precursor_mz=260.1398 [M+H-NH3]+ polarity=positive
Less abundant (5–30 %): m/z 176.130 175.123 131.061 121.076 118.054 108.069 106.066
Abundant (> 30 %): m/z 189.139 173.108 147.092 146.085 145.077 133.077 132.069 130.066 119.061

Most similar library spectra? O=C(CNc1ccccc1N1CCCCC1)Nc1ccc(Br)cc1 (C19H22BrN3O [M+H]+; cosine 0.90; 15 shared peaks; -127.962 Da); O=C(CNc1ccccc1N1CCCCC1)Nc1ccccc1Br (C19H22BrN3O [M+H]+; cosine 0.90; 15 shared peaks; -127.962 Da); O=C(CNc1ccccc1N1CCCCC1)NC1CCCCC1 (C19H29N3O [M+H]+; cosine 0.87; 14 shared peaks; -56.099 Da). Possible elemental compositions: C14H20N4O2 (+1.6 ppm), C14H28OS2 (+3.3 ppm), C13H25ClN2O2 (-5.0 ppm), C13H24O6 (+6.5 ppm); 8 CHNOPSFCl formulas within 10 ppm. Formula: C14H20N4O2. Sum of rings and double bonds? 7. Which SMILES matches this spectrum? NC(=O)NC(=O)CNc1ccccc1N1CCCCC1. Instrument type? Bruker timsTOF Pro 2. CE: 40 eV. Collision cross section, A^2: 155.2.
